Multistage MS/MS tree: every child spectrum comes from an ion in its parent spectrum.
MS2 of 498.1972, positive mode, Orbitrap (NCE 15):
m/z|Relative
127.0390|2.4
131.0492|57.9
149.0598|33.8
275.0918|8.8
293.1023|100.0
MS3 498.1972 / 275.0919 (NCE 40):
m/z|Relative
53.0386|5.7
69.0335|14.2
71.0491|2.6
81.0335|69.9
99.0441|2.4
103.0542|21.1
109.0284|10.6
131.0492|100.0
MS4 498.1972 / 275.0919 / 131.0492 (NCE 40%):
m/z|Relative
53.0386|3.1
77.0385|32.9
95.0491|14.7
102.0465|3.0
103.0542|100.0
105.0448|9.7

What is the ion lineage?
C23H32NO11+, minus C8H17NO6 gives C15H15O5+, minus C6H8O4 gives C9H7O+
1. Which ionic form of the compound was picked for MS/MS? [M+NH4]+
2. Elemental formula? C23H28O11
3. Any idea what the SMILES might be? COC(=O)C1=CC(O)C(O)C(OC2OC(COC(=O)C=Cc3ccccc3)C(O)C(O)C2O)C1
